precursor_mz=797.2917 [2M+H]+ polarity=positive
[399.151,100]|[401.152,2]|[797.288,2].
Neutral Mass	398.1413
Formula	C20H22N4O3S
Instrument	Bruker timsTOF Pro 2
Collision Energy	20 eV
Ccs	280.9
